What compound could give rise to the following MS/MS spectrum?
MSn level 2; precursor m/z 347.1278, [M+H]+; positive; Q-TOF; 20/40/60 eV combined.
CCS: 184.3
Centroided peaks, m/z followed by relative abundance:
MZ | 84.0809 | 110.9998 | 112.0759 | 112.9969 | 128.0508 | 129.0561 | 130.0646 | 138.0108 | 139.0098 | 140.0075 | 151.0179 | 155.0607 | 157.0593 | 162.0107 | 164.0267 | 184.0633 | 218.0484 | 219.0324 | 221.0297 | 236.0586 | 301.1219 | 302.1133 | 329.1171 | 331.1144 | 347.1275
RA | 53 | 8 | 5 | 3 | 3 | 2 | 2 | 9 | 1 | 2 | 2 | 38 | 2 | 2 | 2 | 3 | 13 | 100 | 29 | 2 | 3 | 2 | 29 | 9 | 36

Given [M+H]+, one obtains M = 347.1278 - 1.0073 = 346.1205 Da.
Elemental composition C17H19ClN4O2 (+2.5 ppm, RDBE 10), picked from 87 formulas within 10 ppm.
Going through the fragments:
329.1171 C17H18ClN4O+, loss of water (H2O)
219.0324 C11H8ClN2O+, loss of C6H12N2O
218.0484 C11H9ClN3+, loss of C6H11NO2
155.0607 C10H7N2+, loss of C7H13ClN2O2
112.0759 C6H10NO+, loss of C11H10ClN3O
110.9998 C6H4Cl+, loss of C11H16N4O2
84.0809 C5H10N+, loss of C12H10ClN3O2
Fragment-to-structure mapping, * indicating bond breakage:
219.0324 *C(=O)c1nn(-c2ccccc2Cl)cc1C
155.0607 *c1ccccc1-n1cc(C)c(*)n1
112.0759 *C1CCCCNC1=O
110.9998 *c1ccccc1Cl
This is 1-(2-chlorophenyl)-4-methyl-N-(2-oxoazepan-3-yl)-1H-pyrazole-3-carboxamide (C17H19ClN4O2): Cc1cn(-c2ccccc2Cl)nc1C(=O)NC1CCCCNC1=O
